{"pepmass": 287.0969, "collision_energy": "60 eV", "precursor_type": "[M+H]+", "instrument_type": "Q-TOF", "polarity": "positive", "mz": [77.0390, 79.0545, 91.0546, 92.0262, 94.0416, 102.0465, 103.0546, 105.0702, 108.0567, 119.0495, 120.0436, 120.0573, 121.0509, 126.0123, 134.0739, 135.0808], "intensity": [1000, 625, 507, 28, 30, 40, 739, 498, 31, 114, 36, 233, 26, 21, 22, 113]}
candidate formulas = C11H21ClFO3P (-1.6 ppm), C14H20ClO2P (+2.4 ppm), C14H14N4OS (+2.8 ppm), C13H18O5S (+7.4 ppm); 38 CHNOPSFCl formulas within 10 ppm
formula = C14H14N4OS
fragments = 105.0702 C8H9+; 103.0546 C8H7+; 91.0546 C7H7+; 79.0545 C6H7+; 77.0390 C6H5+
smiles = COc1ccc(CCSc2nc3ncccn3n2)cc1
